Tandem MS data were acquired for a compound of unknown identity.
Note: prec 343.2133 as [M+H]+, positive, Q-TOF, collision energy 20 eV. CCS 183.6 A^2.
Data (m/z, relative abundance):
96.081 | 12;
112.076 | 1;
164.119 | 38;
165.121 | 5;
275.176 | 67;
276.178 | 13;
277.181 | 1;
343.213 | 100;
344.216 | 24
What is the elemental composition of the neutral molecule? C19H26N4O2
Any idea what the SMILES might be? Cc1cccc(OCCNC(=O)CN2CCCC2Cn2cccn2)c1
